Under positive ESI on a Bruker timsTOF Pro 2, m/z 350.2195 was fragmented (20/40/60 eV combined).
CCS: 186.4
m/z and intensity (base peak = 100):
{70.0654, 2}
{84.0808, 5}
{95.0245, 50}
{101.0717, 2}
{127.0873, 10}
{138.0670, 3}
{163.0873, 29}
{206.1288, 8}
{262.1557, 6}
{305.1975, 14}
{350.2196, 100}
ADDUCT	[M+H]+
FORMULA	C17H27N5O3
SMILES	CN(CC(N)=O)CC1CN(C(=O)c2ccn(C3CCCC3)n2)CCO1
